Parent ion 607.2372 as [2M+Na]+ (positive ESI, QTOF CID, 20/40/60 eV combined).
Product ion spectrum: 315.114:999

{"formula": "C15H20N2O2S", "fragments": "315.114 C15H20N2NaO2S+"}
